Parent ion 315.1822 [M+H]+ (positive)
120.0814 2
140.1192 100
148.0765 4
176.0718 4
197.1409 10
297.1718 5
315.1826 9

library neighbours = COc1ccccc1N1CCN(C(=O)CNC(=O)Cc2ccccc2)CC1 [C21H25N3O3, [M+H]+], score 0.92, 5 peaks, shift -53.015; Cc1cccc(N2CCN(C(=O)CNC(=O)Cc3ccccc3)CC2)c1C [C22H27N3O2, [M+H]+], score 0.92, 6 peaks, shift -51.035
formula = C17H22N4O2
fragments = 297.1718 C17H21N4O+, 197.1409 C9H17N4O+, 176.0718 C10H10NO2+, 148.0765 C9H10NO+, 140.1192 C7H14N3+
smiles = c1ccc(CC(=O)NCC(=O)Nc2cc(C(C)(C)C)n[nH]2)cc1
instrument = Bruker timsTOF Pro 2
collision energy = 20 eV
ccs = 184.5
